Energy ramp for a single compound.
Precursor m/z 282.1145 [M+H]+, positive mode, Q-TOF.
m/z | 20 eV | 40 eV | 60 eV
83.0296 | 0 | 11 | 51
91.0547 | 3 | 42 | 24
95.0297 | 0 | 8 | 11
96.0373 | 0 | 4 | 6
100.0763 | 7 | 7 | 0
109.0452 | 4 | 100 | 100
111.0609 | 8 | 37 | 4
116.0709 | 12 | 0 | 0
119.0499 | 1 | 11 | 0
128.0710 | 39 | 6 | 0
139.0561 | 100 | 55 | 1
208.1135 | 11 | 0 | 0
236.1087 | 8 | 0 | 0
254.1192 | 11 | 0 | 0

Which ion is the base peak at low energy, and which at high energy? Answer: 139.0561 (C8H8FO+) and 109.0452 (C7H6F+), respectively.
Annotate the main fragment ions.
254.1192 C13H17FNO3+; 208.1135 C12H15FNO+; 139.0561 C8H8FO+; 128.0710 C6H10NO2+; 116.0709 C5H10NO2+; 111.0609 C7H8F+; 109.0452 C7H6F+; 95.0297 C6H4F+
Deduce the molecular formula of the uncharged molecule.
C14H16FNO4
Elucidated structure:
Cc1ccc(F)c(OCC(=O)N(CC(=O)O)C2CC2)c1
